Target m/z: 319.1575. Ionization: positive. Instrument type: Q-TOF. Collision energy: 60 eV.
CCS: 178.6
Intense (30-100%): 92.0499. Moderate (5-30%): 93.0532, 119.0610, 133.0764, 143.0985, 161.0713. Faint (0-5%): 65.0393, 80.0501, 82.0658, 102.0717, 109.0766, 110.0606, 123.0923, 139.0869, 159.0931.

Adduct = [M+H]+
Formula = C16H19FN4O2
Smiles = CNCC1CC(F)CN1C(=O)c1cnc2ccc(C)cn2c1=O
Name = 3-[(2S,4S)-4-fluoro-2-[(methylamino)methyl]pyrrolidine-1-carbonyl]-7-methyl-4H-pyrido[1,2-a]pyrimidin-4-one
